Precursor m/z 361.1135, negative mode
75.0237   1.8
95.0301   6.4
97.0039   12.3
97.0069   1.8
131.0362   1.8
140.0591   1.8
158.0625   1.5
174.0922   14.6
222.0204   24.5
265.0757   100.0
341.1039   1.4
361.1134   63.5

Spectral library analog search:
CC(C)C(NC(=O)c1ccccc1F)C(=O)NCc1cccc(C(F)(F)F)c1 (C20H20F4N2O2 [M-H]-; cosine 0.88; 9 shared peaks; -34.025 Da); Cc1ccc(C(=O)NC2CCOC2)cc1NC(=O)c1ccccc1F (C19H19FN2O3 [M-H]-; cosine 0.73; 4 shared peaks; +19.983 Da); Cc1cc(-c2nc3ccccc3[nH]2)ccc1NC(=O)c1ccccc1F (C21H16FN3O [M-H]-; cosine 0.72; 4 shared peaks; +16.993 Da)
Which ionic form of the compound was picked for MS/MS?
[M-H]-
Molecular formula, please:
C19H20ClFN2O2
Structure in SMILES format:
CC(C)C(NC(=O)c1ccccc1F)C(=O)NCc1cccc(Cl)c1
Which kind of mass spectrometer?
Bruker timsTOF Pro 2
Energy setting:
stepped 20/40/60 eV
Collision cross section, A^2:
187.0
